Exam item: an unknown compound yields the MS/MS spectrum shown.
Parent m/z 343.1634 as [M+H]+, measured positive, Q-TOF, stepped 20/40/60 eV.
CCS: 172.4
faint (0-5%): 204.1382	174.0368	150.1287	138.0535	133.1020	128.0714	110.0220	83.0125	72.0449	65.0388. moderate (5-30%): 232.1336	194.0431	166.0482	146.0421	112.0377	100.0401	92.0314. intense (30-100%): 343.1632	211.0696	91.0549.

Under [M+H]+, neutral M equals 343.1634 - 1.0073 = 342.1561 Da.
Accurate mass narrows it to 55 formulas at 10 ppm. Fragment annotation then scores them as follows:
C12H19FN8O3 -0.9 ppm, 100%
C17H21F3N2O2 +1.8 ppm, 100%
C15H18N8O2 +2.5 ppm, 99%
C14H22N4O6 +6.4 ppm, 100%
C12H22N8O2S -7.4 ppm, 100%
No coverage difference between C17H21F3N2O2 and C14H22N4O6 was observed; formula = C17H21F3N2O2 (+1.8 ppm, RDBE 7).
Here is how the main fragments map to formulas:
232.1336 C14H18NO2+, loss of C3H4F3N
211.0696 C7H10F3N2O2+, loss of C10H12
194.0431 C7H7F3NO2+, loss of C10H15N
166.0482 C6H7F3NO+, loss of C11H15NO
112.0377 C3H5F3N+, loss of C14H17NO2
100.0401 C4H6NO2+, loss of C13H16F3N
92.0314 C3H4F2N+, loss of C14H18FNO2
Fragment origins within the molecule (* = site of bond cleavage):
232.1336 *C(=O)CC(*)C(=O)NC(C)CCc1ccccc1
211.0696 *NC(=O)C1CC(=O)N(CC(F)(F)F)C1
194.0431 *C(=O)C1CC(=O)N(CC(F)(F)F)C1
166.0482 *C1CC(=O)N(CC(F)(F)F)C1
Here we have 5-oxo-N-(4-phenylbutan-2-yl)-1-(2,2,2-trifluoroethyl)pyrrolidine-3-carboxamide, C17H21F3N2O2, whose SMILES is CC(CCc1ccccc1)NC(=O)C1CC(=O)N(CC(F)(F)F)C1.
Other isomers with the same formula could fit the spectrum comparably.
